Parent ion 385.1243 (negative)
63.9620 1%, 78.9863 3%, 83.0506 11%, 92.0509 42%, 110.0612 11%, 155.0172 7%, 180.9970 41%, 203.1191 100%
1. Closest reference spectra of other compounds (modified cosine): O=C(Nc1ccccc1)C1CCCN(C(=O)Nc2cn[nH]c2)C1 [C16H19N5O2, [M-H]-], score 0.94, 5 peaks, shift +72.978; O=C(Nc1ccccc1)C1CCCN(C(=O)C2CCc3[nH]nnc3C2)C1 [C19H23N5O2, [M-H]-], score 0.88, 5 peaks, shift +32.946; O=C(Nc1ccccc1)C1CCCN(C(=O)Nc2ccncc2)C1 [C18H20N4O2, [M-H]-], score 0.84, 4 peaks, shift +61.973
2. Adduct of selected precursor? [M-H]-
3. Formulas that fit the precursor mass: C22H24Cl2N2 (-0.2 ppm), C20H22N2O4S (+4.0 ppm), C18H24F2N2OS2 (+4.6 ppm), C18H24FO6P (+5.5 ppm), C13H25ClFN4O4P (+7.7 ppm); 140 CHNOPSFCl formulas within 10 ppm
4. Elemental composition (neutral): C20H22N2O4S
5. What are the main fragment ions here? 203.1191 C12H15N2O-; 180.9970 C8H5O3S-; 92.0509 C6H6N-
6. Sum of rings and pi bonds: 11
7. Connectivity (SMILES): CS(=O)(=O)c1ccccc1C(=O)N1CCCC(C(=O)Nc2ccccc2)C1
8. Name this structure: 1-(2-methanesulfonylbenzoyl)-N-phenylpiperidine-3-carboxamide
9. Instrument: Bruker timsTOF Pro 2
10. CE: 40 eV
11. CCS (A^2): 186.8
